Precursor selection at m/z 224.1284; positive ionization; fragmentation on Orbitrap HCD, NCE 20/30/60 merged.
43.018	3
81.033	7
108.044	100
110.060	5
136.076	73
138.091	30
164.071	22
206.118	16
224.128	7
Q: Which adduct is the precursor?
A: [M+H]+
Q: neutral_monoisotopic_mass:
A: 223.1208
Q: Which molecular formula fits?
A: C12H17NO3
Q: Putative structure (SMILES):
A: CCOc1ccc(NC(=O)CC(C)O)cc1
Q: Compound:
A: Bucetin
